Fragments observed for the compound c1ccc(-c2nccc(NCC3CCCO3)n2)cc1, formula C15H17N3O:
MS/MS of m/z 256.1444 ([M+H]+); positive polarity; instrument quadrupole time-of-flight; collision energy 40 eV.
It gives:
dominant (30-100%):
172.0873 [C10H10N3+]
intermediate (5-30%):
85.0655 [C5H9O+] 104.0499 155.0605 [C10H7N2+] 156.0683 [C10H8N2+] 184.0873 [C11H10N3+] 210.1030 [C13H12N3+] 256.1452 [C15H18N3O+]
CCS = 164.0
